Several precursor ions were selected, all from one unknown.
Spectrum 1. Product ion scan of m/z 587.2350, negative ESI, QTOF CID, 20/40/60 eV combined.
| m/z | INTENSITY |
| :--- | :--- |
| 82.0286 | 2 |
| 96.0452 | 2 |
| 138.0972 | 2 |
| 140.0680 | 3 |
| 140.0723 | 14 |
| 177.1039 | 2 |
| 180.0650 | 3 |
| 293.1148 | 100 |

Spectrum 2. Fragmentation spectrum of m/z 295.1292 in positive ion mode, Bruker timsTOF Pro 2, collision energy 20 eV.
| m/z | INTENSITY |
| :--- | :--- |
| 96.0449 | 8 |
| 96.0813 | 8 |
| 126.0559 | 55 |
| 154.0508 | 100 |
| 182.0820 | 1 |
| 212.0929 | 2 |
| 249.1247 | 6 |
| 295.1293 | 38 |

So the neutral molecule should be 294.1211 from 587.2350 as [2M-H]-; 294.1219 from 295.1292 as [M+H]+.
State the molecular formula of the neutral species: C14H18N2O5. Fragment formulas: from the [M+H]+ precursor, 249.1247 C13H17N2O3+, 154.0508 C7H8NO3+, 126.0559 C6H8NO2+, 96.0813 C6H10N+, 96.0449 C5H6NO+. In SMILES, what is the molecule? C(OCC(=O)N1C2CCC(C2)C1C(=O)O)c1cc(C)on1. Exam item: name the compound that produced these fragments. (1R,3S,4S)-2-{2-[(5-methyl-1,2-oxazol-3-yl)methoxy]acetyl}-2-azabicyclo[2.2.1]heptane-3-carboxylic acid.
